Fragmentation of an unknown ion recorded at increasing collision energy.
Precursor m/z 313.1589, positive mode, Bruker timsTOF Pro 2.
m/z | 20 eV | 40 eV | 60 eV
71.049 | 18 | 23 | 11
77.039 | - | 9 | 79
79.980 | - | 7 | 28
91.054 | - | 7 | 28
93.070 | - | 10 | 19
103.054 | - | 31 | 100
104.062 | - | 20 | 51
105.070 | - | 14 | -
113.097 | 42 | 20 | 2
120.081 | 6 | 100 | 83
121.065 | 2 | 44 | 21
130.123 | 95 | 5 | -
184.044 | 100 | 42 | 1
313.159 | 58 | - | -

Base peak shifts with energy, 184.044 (C8H10NO2S+) first, then 103.054 (C8H7+) at the top of the ramp.
Adduct	[M+H]+
Formula	C15H24N2O3S
Smiles	CCC(NC(C)c1ccc(S(N)(=O)=O)cc1)C1CCCO1
Name	4-(1-{[1-(oxolan-2-yl)propyl]amino}ethyl)benzene-1-sulfonamide
